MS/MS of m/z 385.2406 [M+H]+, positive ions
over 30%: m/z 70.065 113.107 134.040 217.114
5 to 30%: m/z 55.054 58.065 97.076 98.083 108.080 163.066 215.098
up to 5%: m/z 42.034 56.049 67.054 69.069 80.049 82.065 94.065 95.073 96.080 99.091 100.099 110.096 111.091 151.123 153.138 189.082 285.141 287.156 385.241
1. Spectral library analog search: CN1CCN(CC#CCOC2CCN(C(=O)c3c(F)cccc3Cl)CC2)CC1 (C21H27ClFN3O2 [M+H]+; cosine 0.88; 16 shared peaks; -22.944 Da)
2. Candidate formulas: C21H36O4S (-0.3 ppm), C22H29FN4O (+2.0 ppm), C22H37FS2 (+3.3 ppm), C23H38Cl2 (-4.5 ppm); 22 CHNOPSFCl formulas within 5 ppm
3. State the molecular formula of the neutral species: C22H29FN4O
4. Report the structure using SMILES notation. CN1CCN(CC#CCOC2CCN(Cc3ccc(C#N)cc3F)CC2)CC1
5. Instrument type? Orbitrap ID-X
6. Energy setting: 45% (normalized)
